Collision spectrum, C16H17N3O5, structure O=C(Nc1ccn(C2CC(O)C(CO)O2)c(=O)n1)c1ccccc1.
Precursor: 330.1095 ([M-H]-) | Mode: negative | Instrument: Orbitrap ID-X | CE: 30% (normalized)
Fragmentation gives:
peaks = {41.998: 512, 66.034: 27, 91.029: 35, 93.045: 58, 197.071: 443, 214.061: 33, 287.102: 1000}
